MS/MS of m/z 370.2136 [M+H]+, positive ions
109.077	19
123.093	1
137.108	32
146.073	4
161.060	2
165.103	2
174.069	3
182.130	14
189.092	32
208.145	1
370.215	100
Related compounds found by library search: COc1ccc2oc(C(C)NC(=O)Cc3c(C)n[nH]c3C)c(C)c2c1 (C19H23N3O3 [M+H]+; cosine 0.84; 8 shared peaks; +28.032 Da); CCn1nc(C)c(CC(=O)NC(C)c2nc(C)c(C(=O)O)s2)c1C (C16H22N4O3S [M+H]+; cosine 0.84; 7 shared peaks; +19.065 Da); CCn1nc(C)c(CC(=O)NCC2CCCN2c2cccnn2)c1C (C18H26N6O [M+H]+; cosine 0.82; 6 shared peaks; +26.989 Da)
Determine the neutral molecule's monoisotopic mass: 369.2052
Q: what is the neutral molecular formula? C21H27N3O3
Major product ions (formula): 189.092 C12H13O2+, 182.130 C9H16N3O+, 146.073 C8H8N3+, 137.108 C8H13N2+, 109.077 C6H9N2+
Detected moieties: amide, methoxy, benzene ring, furan, pyrazole
SMILES: CCn1nc(C)c(CC(=O)NC(C)c2oc3ccc(OC)cc3c2C)c1C
Which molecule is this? 2-(1-ethyl-3,5-dimethyl-1H-pyrazol-4-yl)-N-[1-(5-methoxy-3-methyl-1-benzofuran-2-yl)ethyl]acetamide
MS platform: Bruker timsTOF Pro 2
Collision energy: stepped 20/40/60 eV
Collision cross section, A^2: 186.8
